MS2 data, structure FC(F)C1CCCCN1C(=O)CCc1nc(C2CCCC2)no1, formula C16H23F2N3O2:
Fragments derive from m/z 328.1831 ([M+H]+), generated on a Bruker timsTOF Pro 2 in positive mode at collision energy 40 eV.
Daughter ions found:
strong (>30%): 136.094 / 137.071 / 165.066 / 190.104 / 218.099
medium (5-30%): 83.061 / 94.066 / 100.040 / 111.092 / 125.035 / 134.078 / 162.073
weak (<5%): 80.031 / 84.045 / 97.040 / 99.061 / 109.040 / 119.067 / 162.110
CCS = 176.9
